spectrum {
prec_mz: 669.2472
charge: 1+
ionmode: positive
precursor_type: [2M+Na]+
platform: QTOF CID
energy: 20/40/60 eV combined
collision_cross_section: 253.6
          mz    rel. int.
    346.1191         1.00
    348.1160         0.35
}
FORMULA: C17H22ClNO3
